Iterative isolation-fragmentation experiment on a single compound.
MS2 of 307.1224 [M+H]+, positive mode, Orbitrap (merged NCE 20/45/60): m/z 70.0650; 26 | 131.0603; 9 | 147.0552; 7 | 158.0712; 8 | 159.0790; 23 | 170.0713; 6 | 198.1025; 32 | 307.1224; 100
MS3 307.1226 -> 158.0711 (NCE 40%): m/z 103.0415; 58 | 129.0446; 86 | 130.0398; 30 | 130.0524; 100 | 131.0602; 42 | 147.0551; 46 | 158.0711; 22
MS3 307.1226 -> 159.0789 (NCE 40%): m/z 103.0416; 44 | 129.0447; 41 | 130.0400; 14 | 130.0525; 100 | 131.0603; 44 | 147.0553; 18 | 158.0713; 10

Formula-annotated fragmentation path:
C14H19N4O2S+ -(C5H11NO2S)-> C9H8N3+
C14H19N4O2S+ -(C5H10NO2S)-> C9H9N3+
{"formula": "C14H18N4O2S", "smiles": "c1(N2CCC(N(C)S(C)(=O)=O)C2)cnc2ccccc2n1"}
